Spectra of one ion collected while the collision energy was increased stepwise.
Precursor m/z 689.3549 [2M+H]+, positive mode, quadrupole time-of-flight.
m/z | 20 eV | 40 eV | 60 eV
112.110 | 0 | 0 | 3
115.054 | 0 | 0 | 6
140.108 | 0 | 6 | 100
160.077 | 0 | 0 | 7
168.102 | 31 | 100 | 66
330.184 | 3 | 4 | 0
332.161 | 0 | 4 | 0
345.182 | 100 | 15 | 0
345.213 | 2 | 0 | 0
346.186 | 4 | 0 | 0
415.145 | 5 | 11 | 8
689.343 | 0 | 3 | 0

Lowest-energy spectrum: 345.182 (C19H25N2O4+) on top. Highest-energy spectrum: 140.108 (C8H14NO+) on top.
From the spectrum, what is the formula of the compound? C19H24N2O4. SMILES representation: O=C(CN1CCCCCCC1=O)NC1CC(C(=O)O)c2ccccc21.
